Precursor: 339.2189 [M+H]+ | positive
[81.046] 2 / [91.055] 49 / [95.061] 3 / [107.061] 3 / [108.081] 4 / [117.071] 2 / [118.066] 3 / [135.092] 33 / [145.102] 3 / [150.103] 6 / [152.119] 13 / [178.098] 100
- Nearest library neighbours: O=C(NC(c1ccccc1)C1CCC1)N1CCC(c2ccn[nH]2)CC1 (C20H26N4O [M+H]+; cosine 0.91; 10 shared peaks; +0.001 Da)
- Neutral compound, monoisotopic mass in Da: 338.2107
- Formula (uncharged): C20H26N4O
- Precursor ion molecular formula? C20H27N4O+
- Any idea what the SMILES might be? O=C(NC(c1ccccc1)C1CCC1)N1CCC(c2c[nH]cn2)CC1
- Which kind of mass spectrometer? Bruker timsTOF Pro 2
- Which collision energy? 40 eV
- CCS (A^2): 180.6
